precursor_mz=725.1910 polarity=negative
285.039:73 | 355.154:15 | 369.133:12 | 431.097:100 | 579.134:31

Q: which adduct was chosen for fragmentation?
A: [M-H]-
Q: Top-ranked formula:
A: C32H38O19
Q: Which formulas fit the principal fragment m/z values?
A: 579.134 C26H27O15-; 431.097 C21H19O10-; 285.039 C15H9O6-
Q: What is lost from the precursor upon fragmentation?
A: C6H10O4 (an anhydro-deoxyhexose) to 579.134
Q: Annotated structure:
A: OC1C(CO)OC(OC2C(CO)OC(Oc3c(-c4ccc(O)cc4)oc4cc(OC5OC(C)C(O)C(O)C5O)cc(O)c4c3=O)C2O)C(O)C1O
Q: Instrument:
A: Orbitrap ID-X
Q: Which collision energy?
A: 20% (normalized)
